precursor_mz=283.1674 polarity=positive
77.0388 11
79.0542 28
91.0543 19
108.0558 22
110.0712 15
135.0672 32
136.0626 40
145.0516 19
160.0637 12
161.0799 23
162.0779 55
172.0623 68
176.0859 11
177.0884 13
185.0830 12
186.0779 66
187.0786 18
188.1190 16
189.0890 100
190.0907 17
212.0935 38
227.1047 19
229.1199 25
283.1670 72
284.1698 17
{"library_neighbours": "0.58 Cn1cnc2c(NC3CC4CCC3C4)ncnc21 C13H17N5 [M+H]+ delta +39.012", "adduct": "[M+H]+", "neutral_mass": "282.1593", "candidate_formulas": "C15H18N6 (+2.9 ppm), C11H26N2O4S (-4.3 ppm), C9H20F2N6O2 (-5.2 ppm), C14H28ClFS (+6.0 ppm), C19H22O2 (-6.6 ppm); 19 CHNOPSFCl formulas within 10 ppm", "formula": "C15H18N6", "rdbe": "10", "smiles": "Nc1c(N2CC3CC=CCC3C2)ncnc1-n1cccn1", "instrument": "Bruker timsTOF Pro 2", "collision_energy": "40 eV", "ccs": "165.1"}
